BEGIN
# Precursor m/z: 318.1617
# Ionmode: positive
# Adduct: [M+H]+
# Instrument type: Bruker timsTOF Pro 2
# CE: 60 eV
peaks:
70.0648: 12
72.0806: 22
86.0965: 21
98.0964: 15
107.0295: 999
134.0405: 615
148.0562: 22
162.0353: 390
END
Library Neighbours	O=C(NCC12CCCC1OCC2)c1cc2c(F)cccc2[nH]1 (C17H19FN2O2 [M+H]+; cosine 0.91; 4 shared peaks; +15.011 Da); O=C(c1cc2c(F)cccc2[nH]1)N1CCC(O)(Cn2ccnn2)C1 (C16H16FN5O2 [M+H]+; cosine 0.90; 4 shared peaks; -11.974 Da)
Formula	C17H20FN3O2
Smiles	CCCN1CCCN(C(=O)c2cc3c(F)cccc3[nH]2)CC1=O
